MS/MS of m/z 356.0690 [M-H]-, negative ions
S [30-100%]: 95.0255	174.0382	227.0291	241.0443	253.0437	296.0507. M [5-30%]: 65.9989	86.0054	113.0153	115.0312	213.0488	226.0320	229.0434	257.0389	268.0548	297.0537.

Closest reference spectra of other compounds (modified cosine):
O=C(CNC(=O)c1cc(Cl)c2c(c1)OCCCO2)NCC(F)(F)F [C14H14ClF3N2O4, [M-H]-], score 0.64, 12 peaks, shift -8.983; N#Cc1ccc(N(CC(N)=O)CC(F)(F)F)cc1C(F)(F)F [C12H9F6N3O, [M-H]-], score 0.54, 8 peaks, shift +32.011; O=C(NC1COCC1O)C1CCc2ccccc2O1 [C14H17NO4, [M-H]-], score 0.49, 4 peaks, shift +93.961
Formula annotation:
C15H14F3N3O2S
What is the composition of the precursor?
C15H13F3N3O2S-
Resolved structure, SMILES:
Cc1nc(-c2cccs2)ccc1C(=O)NCC(=O)NCC(F)(F)F
MS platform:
Bruker timsTOF Pro 2
CE:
40 eV
Collision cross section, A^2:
183.5
